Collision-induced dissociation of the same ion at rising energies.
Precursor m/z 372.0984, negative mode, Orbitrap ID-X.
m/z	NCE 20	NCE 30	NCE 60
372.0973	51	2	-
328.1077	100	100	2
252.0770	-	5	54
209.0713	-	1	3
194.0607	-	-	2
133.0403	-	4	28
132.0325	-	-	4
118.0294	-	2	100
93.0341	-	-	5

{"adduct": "[M-H]-", "fragments": "328.1077 C20H14N3O2-, 252.0770 C14H10N3O2-", "formula": "C21H15N3O4", "smiles": "O=C(O)c1ccc(-n2nc(-c3ccccc3O)nc2-c2ccccc2O)cc1", "name": "Deferasirox"}
